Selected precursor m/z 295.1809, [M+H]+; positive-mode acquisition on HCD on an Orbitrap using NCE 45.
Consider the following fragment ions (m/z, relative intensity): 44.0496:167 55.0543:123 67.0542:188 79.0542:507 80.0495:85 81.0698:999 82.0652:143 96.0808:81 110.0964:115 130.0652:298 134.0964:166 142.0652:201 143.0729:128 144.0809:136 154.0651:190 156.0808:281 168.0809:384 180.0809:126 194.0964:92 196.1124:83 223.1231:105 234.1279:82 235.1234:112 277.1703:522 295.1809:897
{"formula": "C19H22N2O", "smiles": "C=CC1CN2CCC1CC2C(O)c1ccnc2ccccc12", "reported_from": "Cinchona calisaya, Cinchona pubescens and others"}
